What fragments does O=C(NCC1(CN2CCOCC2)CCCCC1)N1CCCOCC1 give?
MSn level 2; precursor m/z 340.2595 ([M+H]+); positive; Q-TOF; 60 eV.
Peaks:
strong (>30%): 239.1768 [C13H23N2O2+] 128.0715 [C6H10NO2+] 109.1020 [C8H13+] 100.0768 [C5H10NO+] 88.0766 [C4H10NO+] 84.0451 [C4H6NO+]
medium (5-30%): 102.0926 [C5H12NO+] 100.0403 [C4H6NO2+] 95.0864 [C7H11+] 81.0708 [C6H9+] 79.0552 [C6H7+] 70.0298 [C3H4NO+]
CCS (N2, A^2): 179.8
